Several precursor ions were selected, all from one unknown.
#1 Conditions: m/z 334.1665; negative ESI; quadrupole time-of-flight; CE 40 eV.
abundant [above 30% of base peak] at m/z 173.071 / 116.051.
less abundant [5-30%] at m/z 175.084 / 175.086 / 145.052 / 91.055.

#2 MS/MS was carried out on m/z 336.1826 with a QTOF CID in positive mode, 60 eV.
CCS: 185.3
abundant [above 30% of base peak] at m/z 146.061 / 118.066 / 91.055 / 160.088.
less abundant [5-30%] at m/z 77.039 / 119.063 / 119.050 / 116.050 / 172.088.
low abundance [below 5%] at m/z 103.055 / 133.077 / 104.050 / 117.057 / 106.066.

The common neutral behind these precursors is 335.1738 from 334.1665 as [M-H]-, 335.1753 from 336.1826 as [M+H]+.
{"formula": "C19H21N5O", "fragments": "from the [M+H]+ precursor, 160.088 C9H10N3+, 146.061 C9H8NO+, 118.066 C8H8N+, 91.055 C7H7+, 77.039 C6H5+", "smiles": "CNC(=O)c1cc(C)ccc1NCc1nnc(-c2ccccc2)n1C"}
